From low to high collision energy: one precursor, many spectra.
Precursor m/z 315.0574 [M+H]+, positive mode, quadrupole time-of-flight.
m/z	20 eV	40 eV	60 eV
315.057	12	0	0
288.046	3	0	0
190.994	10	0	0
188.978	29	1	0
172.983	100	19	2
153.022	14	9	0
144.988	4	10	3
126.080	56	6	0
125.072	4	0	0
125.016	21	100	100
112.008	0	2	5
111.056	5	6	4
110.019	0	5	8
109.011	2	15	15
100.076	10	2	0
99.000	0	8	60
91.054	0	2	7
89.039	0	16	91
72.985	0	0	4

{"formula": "C13H15ClN2O3S", "smiles": "CCc1onc(C)c1NS(=O)(=O)c1cc(C)ccc1Cl"}
